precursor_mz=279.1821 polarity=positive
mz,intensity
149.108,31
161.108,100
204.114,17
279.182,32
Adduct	[M+H]+
Neutral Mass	278.1743
Formula	C14H22N4O2
Smiles	CC(O)CNC(=O)NCc1ccc(N2CCCC2)nc1
Name	3-(2-hydroxypropyl)-1-{[6-(pyrrolidin-1-yl)pyridin-3-yl]methyl}urea
Instrument	Bruker timsTOF Pro 2
Collision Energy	20 eV
Ccs	172.4
